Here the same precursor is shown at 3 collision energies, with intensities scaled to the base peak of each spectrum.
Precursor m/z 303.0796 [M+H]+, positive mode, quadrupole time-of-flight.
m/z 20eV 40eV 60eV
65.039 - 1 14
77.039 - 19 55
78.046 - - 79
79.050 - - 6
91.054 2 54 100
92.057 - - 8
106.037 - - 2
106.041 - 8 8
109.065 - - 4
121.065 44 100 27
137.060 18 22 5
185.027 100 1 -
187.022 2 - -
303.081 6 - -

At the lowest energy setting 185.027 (C8H9O3S+) is the base peak; at the highest, 91.054 (C7H7+) is.
Fragments	185.027 C8H9O3S+; 121.065 C8H9O+; 91.054 C7H7+; 78.046 C6H6+; 77.039 C6H5+
Formula	C15H14N2O3S
Smiles	COc1ccc(S(=O)(=O)n2cnc3ccccc32)c(C)c1
